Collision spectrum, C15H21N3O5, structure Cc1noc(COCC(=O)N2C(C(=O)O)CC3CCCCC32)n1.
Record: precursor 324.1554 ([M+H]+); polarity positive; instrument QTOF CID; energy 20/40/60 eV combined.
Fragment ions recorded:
- over 30%: 97.041 [C4H5N2O+]; 124.113 [C8H14N+]; 127.051 [C5H7N2O2+]; 155.046 [C6H7N2O3+]; 324.156 [C15H22N3O5+]
- 5 to 30%: 79.055 [C6H7+]; 107.087 [C8H11+]; 170.119 [C9H16NO2+]; 172.072 [C6H10N3O3+]; 278.151 [C14H20N3O3+]
- up to 5%: 81.071 [C6H9+]; 136.113 [C9H14N+]
CCS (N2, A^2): 172.9
